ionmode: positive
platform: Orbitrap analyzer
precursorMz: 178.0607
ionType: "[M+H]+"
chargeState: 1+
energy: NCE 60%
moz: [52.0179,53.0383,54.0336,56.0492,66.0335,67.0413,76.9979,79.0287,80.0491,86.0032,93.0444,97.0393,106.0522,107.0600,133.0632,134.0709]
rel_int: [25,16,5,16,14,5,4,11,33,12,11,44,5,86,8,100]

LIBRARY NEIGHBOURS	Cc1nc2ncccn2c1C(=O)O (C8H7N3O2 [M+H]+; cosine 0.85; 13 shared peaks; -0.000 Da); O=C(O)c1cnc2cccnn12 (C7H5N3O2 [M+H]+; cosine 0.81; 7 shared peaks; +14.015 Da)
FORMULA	C8H7N3O2
SMILES	Cc1cn2ccnc(C(=O)O)c2n1
NAME	2-methylimidazo[1,2-a]pyrazine-8-carboxylic acid
